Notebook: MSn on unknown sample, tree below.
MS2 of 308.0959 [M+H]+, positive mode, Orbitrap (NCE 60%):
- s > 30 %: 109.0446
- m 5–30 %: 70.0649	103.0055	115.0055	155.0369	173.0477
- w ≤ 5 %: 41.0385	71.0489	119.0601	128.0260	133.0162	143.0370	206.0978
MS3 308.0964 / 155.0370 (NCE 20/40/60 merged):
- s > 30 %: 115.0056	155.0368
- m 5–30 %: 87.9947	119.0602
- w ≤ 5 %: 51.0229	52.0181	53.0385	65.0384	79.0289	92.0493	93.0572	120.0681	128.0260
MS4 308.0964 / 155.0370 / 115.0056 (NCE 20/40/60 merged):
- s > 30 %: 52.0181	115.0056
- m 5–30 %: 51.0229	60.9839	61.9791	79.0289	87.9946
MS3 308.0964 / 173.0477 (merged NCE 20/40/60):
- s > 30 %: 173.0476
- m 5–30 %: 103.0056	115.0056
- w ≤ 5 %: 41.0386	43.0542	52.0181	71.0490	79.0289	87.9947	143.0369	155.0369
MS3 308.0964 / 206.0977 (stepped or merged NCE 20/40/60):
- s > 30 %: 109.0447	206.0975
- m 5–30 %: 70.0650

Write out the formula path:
C15H16ClFN3O+, minus C8H8FNO gives C7H8ClN2+, minus C3H4 gives C4H4ClN2+
C15H16ClFN3O+, minus C3H3ClN2 gives C12H13FNO+
Molecular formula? C15H15ClFN3O. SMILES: O=C(Cc1ccc(F)cc1)N1CC(Cn2cc(Cl)cn2)C1.
